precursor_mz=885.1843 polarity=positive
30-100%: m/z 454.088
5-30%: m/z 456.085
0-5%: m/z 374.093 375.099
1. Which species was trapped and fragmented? [2M+Na]+
2. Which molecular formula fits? C20H21N3O4S2
3. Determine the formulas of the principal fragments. 374.093 C19H17N3NaO2S+
4. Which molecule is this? N-[(furan-2-yl)methyl]-2-[4-(1-methanesulfonyl-2-methyl-2,3-dihydro-1H-indol-5-yl)-1,3-thiazol-2-yl]acetamide
5. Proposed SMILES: CC1Cc2cc(-c3csc(CC(=O)NCc4ccco4)n3)ccc2N1S(C)(=O)=O
6. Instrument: Bruker timsTOF Pro 2
7. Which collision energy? 40 eV
8. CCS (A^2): 278.6
